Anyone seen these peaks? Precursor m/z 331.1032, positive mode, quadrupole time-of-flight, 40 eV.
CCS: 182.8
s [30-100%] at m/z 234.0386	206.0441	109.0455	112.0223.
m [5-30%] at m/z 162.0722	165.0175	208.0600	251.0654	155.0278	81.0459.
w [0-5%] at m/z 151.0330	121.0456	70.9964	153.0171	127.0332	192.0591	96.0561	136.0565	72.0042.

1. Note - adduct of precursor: [M+H]+
2. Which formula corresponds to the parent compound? C16H15FN4OS
3. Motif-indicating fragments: 109.0455 = fluorobenzyl
4. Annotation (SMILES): Cc1nc(Cc2ccc(F)cc2)sc1C(=O)NCc1cc[nH]n1
5. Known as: 2-[(4-fluorophenyl)methyl]-4-methyl-N-[(1H-pyrazol-3-yl)methyl]-1,3-thiazole-5-carboxamide
